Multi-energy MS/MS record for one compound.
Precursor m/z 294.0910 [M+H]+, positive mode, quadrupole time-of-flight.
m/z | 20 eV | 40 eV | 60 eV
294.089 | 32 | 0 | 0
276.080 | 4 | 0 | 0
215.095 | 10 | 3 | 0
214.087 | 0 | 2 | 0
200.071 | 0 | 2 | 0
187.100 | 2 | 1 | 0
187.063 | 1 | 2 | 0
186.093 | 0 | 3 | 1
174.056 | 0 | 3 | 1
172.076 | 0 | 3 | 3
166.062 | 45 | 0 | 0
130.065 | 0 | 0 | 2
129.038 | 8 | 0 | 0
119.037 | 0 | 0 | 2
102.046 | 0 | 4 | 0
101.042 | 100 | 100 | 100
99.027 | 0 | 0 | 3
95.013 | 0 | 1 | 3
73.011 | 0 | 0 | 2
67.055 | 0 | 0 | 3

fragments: 166.062 C7H8N3O2+, 101.042 C5H9S+
formula: C13H15N3O3S
smiles: O=C(NCc1noc(-c2ccco2)n1)C1CCCSC1
